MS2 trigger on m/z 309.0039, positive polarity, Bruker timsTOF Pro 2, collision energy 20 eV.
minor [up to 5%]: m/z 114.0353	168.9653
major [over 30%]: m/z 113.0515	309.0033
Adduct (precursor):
[M+H]+
From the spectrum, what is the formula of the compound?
C13H10BrFN2O
Report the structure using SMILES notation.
O=C(Cc1cccc(Br)c1)Nc1ccncc1F
